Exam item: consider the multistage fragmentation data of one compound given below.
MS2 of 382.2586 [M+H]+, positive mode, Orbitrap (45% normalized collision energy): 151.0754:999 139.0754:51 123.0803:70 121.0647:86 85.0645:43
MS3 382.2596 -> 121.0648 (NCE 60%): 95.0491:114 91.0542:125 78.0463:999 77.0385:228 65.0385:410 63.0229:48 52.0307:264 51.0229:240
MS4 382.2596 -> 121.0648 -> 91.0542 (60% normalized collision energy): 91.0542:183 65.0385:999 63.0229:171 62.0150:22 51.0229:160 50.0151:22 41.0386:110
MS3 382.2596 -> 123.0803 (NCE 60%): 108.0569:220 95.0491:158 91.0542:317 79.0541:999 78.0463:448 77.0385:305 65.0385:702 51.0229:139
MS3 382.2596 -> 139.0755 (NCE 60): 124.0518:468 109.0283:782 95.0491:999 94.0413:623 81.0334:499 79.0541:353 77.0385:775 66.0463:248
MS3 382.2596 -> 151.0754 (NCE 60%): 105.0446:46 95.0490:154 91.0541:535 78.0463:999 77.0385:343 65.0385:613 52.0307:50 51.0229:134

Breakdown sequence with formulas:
C21H36NO5+ -(C13H27NO4)-> C8H9O+ -(CH2O)-> C7H7+
C21H36NO5+ -(C13H25NO4)-> C8H11O+
C21H36NO5+ -(C13H25NO3)-> C8H11O2+
C21H36NO5+ -(C12H25NO3)-> C9H11O2+
FORMULA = C21H35NO5
SMILES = COc1ccc(OC)c(COCC(O)CN2C(C)(C)CC(O)CC2(C)C)c1
